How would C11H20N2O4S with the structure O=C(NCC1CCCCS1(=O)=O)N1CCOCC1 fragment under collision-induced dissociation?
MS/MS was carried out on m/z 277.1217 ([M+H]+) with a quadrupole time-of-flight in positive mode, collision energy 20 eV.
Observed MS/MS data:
70.030 | 3; 88.077 | 100
114.056 | 56; 190.054 | 13
277.123 | 55
